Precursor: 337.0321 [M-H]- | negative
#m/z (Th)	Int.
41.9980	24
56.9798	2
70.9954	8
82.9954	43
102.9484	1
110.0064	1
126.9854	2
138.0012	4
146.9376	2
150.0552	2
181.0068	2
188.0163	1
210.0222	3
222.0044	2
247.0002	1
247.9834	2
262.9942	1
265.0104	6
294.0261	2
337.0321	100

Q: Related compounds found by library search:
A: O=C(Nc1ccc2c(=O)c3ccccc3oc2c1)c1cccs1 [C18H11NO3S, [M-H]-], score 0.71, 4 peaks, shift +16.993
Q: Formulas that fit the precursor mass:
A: C14H14N2O4S2 (-0.4 ppm), C8H13F3N2O7S (-0.5 ppm), C20H4F2N4 (-3.0 ppm); 62 CHNOPSFCl formulas within 5 ppm
Q: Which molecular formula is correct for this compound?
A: C14H14N2O4S2
Q: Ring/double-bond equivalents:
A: 9
Q: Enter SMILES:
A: CCOC(=O)c1c(NC(=O)c2cccs2)sc(C(N)=O)c1C
Q: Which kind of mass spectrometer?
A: Orbitrap ID-X
Q: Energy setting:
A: NCE 20/45/60 merged
